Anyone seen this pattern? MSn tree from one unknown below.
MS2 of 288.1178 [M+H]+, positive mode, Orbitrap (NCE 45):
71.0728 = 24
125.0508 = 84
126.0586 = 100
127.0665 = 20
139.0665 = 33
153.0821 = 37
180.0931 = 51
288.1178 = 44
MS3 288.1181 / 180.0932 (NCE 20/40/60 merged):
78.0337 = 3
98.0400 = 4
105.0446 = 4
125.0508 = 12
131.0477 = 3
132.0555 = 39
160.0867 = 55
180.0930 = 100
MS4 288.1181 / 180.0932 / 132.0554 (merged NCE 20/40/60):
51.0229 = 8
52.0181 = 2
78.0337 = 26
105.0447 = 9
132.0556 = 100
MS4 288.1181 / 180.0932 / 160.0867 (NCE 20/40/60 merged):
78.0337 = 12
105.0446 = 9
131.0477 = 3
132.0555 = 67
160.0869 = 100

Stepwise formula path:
C12H19FN3O2S+, minus C3H8O2S gives C9H11FN3+, minus C2H5F gives C7H6N3+
C12H19FN3O2S+, minus C3H8O2S gives C9H11FN3+, minus FH gives C9H10N3+
{"formula": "C12H18FN3O2S", "smiles": "CCS(=O)(=O)N1CCN(c2ccncc2F)C(C)C1"}
